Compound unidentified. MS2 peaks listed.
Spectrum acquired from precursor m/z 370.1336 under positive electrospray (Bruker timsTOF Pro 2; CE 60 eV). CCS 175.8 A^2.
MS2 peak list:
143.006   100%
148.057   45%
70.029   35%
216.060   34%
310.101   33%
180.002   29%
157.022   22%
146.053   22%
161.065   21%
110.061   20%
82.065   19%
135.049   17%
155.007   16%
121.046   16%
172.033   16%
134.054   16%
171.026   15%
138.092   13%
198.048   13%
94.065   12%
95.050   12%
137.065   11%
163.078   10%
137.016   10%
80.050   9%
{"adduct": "[M+H]+", "neutral_mass": "369.1255", "fragments": "310.101 C16H18ClFNO2+; 216.060 C10H12ClFNO+; 180.002 C9H4ClFN+; 157.022 C8H7ClF+; 148.057 C9H7FN+; 146.053 C10H7F+; 143.006 C7H5ClF+; 70.029 C3H4NO+", "formula": "C17H21ClFN3O3", "smiles": "NC(=O)N1CCC(C(=O)N2CCOC(c3ccc(F)c(Cl)c3)C2)CC1"}
